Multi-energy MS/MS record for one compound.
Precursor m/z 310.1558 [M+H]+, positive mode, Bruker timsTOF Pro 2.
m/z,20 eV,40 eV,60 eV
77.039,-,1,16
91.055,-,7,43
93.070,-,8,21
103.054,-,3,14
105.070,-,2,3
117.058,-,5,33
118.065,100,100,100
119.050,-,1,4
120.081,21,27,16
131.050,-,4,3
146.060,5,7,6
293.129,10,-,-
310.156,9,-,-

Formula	C18H19N3O2
Smiles	NC(=O)c1cccc(CCNC(=O)N2Cc3ccccc3C2)c1
Name	N-[2-(3-carbamoylphenyl)ethyl]-2,3-dihydro-1H-isoindole-2-carboxamide
